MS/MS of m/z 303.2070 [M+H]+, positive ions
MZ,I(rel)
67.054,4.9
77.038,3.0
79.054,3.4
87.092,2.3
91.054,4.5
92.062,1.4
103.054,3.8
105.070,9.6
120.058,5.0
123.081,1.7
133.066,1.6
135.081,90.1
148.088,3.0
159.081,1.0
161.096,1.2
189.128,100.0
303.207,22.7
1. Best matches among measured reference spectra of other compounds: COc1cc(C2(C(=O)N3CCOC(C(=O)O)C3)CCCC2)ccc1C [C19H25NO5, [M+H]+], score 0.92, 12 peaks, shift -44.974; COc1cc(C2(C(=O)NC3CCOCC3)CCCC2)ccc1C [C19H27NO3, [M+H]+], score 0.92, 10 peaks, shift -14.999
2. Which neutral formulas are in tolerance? C18H26N2O2 (+1.0 ppm), C15H27FN2O3 (-2.8 ppm), C11H23FN8O (+6.1 ppm), C16H25F3N2 (+9.1 ppm); 11 CHNOPSFCl formulas within 10 ppm
3. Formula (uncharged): C18H26N2O2
4. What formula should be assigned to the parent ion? C18H27N2O2+
5. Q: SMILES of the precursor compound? COc1cc(C2(C(=O)N3CCC(N)C3)CCCC2)ccc1C
6. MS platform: Bruker timsTOF Pro 2
7. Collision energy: 20/40/60 eV combined
8. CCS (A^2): 172.0
